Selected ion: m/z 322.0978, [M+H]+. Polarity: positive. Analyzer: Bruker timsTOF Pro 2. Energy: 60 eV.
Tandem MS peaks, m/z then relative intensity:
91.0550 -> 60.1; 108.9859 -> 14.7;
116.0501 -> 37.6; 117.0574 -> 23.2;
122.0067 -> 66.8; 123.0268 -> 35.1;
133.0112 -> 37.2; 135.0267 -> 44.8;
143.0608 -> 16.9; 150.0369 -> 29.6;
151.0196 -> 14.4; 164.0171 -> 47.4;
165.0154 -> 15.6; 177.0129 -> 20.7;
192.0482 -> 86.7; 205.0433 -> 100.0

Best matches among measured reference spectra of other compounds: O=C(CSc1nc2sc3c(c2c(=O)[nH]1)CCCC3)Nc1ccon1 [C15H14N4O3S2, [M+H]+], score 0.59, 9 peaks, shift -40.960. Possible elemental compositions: C12H23Cl2F2NS (+2.8 ppm), C13H15N5O3S (+3.0 ppm), C20H16ClNO (-4.7 ppm), C8H22Cl2N5O2P (+5.3 ppm), C12H18Cl2FN5 (-5.6 ppm); 65 CHNOPSFCl formulas within 10 ppm. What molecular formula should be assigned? C13H15N5O3S. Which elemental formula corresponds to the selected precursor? C13H16N5O3S+. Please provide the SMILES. COC(=O)c1c(NC(=O)Cn2cnnn2)sc2c1CCCC2.
